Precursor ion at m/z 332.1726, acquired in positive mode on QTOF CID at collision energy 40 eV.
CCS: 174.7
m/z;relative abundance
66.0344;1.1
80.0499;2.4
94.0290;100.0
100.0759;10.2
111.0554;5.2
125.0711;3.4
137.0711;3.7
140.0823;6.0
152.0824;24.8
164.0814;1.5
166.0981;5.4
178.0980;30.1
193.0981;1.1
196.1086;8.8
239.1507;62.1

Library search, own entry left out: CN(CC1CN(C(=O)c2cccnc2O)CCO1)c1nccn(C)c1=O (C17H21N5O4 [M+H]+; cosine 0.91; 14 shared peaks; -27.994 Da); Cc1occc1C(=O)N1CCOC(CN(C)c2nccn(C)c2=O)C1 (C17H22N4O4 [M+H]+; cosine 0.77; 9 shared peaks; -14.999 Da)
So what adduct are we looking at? [M+H]+
What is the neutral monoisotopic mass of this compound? 331.1644
Predicted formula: C16H21N5O3
Structural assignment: CN(CC1CN(C(=O)c2cc[nH]c2)CCO1)c1nccn(C)c1=O
